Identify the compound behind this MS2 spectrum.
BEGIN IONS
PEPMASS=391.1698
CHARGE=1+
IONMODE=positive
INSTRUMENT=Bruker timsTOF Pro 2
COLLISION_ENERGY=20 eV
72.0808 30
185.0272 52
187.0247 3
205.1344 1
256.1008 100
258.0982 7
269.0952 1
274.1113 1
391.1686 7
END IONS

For [M+H]+ the neutral molecule weighs 391.1698 - 1.0073 = 390.1625.
Formula: C20H26N2O4S, +3.1 ppm, RDBE 9 (one of 120 candidates at 10 ppm).
Product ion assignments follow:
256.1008 C12H18NO3S+, loss of C8H9NO
185.0272 C8H9O3S+, loss of C12H18N2O
72.0808 C4H10N+, loss of C16H17NO4S
Fragments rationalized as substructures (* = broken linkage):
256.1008 *CN(CCC)S(=O)(=O)c1ccc(OCC)cc1
185.0272 *S(=O)(=O)c1ccc(OCC)cc1
72.0808 *CN(*)CCC
Candidate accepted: CCCN(CC(=O)Nc1ccccc1C)S(=O)(=O)c1ccc(OCC)cc1, C20H26N2O4S.
